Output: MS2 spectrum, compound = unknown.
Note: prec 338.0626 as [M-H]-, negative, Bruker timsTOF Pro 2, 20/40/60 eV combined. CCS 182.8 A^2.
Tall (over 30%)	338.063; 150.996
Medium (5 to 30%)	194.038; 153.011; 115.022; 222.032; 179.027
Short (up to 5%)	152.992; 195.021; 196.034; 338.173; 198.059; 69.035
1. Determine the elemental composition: C16H18ClNO3S
2. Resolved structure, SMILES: CC(NC(=O)C1(O)CCSCC1)c1cc2cc(Cl)ccc2o1
